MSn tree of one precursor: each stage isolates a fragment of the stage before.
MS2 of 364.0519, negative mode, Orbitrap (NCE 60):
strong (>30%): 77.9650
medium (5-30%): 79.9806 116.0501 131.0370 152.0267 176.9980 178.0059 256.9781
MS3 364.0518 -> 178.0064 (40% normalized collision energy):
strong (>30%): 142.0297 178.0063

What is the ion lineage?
C16H15ClN3O3S- -(C7H10N2O2S)-> C9H5ClNO-
1. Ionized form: [M-H]-
2. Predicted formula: C16H16ClN3O3S
3. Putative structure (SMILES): Cc1ccccc1N1C(=O)c2cc(S(N)(=O)=O)c(Cl)cc2NC1C
4. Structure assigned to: BIDD:GT0410
